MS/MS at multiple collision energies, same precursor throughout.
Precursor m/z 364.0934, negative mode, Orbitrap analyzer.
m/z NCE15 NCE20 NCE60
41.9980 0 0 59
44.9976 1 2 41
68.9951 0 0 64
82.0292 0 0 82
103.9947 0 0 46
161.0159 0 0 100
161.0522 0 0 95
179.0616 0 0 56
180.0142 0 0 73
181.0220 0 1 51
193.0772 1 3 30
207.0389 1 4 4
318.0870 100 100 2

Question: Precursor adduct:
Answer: [M+HCOO]-
Question: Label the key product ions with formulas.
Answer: 318.0870 C13H12F4N3O2-; 103.9947 C3F2NO-; 82.0292 C4H4NO-; 68.9951 CF3-; 41.9980 CNO-
Question: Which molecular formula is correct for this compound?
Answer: C13H13F4N3O2
Question: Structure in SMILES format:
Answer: C(C(=O)NCC(F)(F)F)N1CCN(c2ccc(F)cc2)C1=O
